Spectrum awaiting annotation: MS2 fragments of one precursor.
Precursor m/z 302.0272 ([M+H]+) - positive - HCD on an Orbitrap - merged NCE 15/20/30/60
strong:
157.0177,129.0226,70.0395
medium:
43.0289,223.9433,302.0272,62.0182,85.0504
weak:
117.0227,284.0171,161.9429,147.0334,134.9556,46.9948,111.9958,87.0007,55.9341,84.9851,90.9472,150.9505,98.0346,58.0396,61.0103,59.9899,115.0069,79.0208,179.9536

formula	C10H9ClFN5OS
smiles	Nc1nc(SCC(=O)Nc2ccc(F)c(Cl)c2)n[nH]1
